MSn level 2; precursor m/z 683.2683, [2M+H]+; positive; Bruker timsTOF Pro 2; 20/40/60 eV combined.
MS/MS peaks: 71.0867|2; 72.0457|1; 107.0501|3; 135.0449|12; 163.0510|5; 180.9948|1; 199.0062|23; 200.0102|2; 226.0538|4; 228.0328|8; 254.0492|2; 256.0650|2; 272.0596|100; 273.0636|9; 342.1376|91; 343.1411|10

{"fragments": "342.1376 C16H24NO5S+; 272.0596 C11H14NO5S+; 228.0328 C9H10NO4S+; 226.0538 C10H12NO3S+; 199.0062 C8H7O4S+; 135.0449 C8H7O2+", "formula": "C16H23NO5S", "smiles": "CCC(C)(C)OC1CN(S(=O)(=O)c2cccc(CC(=O)O)c2)C1"}
